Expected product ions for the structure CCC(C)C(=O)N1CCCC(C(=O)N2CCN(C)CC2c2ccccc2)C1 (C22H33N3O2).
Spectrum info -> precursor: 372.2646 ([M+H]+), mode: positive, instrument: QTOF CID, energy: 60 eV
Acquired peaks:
big peaks, over 30% at m/z 84.081 [C5H10N+]	112.076 [C6H10NO+]	134.097 [C9H12N+]	138.092 [C8H12NO+].
mid-size peaks, 5 to 30% at m/z 94.065 [C6H8N+]	98.061 [C5H8NO+]	105.071 [C8H9+]	119.073 [C8H9N+]	126.092 [C7H12NO+]	128.107 [C7H14NO+]	155.118 [C8H15N2O+]	160.112 [C11H14N+]	177.140 [C11H17N2+].
small peaks, up to 5% at m/z 69.070 [C5H9+]	70.065 [C4H8N+]	82.065 [C5H8N+]	98.097 [C6H12N+]	100.076 [C5H10NO+]	110.097 [C7H12N+]	117.070 [C9H9+].
Collision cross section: 188.7
